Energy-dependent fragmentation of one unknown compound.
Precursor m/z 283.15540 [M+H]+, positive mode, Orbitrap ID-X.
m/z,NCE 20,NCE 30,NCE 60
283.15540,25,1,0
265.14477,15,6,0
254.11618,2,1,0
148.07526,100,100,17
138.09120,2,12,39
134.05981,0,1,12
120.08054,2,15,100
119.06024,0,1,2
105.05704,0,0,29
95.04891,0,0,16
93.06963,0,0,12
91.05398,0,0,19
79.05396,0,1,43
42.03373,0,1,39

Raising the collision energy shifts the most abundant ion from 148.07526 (C9H10NO+) to 120.08054 (C8H10N+).
Q: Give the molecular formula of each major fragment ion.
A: 265.14477 C16H17N4+, 148.07526 C9H10NO+, 134.05981 C8H8NO+, 120.08054 C8H10N+, 105.05704 C7H7N+, 91.05398 C7H7+, 79.05396 C6H7+, 42.03373 C2H4N+
Q: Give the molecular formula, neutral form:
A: C16H18N4O
Q: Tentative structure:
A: CN(C)c1cccc(C(=O)Nc2nccnc2C2CC2)c1
